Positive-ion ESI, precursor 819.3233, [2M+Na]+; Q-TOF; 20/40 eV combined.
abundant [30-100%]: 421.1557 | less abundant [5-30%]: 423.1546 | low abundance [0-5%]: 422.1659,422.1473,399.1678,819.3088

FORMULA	C22H26N2O3S
FRAGMENTS	421.1557 C22H26N2NaO3S+
